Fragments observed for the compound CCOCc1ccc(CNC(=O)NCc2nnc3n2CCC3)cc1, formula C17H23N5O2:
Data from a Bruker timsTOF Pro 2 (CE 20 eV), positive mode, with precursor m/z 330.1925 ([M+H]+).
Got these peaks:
330.193	51	C17H24N5O2+
284.152	15	C15H18N5O+
165.078	39	C7H9N4O+
139.098	100	C6H11N4+
122.072	10	C6H8N3+
Ion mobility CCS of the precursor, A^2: 166.8
